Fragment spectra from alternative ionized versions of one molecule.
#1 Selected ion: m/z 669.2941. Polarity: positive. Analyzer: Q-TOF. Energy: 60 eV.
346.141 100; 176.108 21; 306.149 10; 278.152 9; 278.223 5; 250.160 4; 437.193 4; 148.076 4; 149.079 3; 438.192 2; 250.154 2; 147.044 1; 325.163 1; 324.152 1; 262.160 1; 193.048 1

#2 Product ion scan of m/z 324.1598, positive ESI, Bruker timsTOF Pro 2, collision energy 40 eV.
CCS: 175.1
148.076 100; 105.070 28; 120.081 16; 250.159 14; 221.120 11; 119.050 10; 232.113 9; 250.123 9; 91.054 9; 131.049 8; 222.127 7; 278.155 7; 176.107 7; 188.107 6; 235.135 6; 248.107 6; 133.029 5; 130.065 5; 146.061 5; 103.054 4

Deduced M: 323.1524 from 669.2941 as [2M+Na]+; 323.1525 from 324.1598 as [M+H]+.
MolecularFormula: C20H21NO3
Exercise: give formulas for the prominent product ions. from the [2M+Na]+ precursor, 346.141 C20H21NNaO3+, 306.149 C20H20NO2+, 278.152 C17H21NNaO+, 250.160 C18H20N+, 176.108 C11H14NO+
Molecular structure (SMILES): CCN(C(=O)C1Cc2ccccc2C(=O)O1)c1cc(C)ccc1C
Compound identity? N-(2,5-dimethylphenyl)-N-ethyl-1-oxo-3,4-dihydro-1H-2-benzopyran-3-carboxamide
